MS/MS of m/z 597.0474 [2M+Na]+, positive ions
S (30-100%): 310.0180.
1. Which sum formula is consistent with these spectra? C11H13NO4S2
2. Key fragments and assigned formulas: 310.0180 C11H13NNaO4S2+
3. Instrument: Bruker timsTOF Pro 2
4. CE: 40 eV
5. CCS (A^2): 217.0
